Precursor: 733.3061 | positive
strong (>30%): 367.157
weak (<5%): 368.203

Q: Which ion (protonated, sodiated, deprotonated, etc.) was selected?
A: [2M+H]+
Q: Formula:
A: C20H19FN4O2
Q: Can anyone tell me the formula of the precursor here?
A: C40H39F2N8O4+
Q: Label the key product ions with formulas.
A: 367.157 C20H20FN4O2+
Q: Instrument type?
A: Bruker timsTOF Pro 2
Q: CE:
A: 20 eV
Q: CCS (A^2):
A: 254.0
